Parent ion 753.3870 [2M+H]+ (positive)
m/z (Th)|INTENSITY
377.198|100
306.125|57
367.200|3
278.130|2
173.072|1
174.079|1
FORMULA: C22H24N4O2
FRAGMENTS: 377.198 C22H25N4O2+, 306.125 C18H16N3O2+
SMILES: Cc1cccn2c(=O)cc(CNc3cccc(C(=O)N4CCCC4)c3C)nc12
INSTRUMENT: Bruker timsTOF Pro 2
COLLISION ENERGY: stepped 20/40/60 eV
CCS: 274.1
